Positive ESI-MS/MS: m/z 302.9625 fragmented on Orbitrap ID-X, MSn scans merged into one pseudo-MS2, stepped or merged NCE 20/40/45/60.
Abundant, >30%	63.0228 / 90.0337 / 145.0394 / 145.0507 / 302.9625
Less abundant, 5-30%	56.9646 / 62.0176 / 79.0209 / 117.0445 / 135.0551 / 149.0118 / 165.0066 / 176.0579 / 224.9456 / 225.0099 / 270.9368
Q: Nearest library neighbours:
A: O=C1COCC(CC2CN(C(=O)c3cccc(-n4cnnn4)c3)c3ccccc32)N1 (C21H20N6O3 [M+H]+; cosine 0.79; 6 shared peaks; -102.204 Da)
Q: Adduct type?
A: [M+H]+
Q: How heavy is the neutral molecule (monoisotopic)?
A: 301.9552
Q: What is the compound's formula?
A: C9H7IN2O2
Q: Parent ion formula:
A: C9H8IN2O2+
Q: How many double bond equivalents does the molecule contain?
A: 7
Q: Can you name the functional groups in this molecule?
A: ester; methoxy; benzene ring; pyrazole
Q: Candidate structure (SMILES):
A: COC(=O)c1cccc2n[nH]c(I)c12
Q: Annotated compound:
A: Methyl 3-iodo-1H-indazole-4-carboxylate
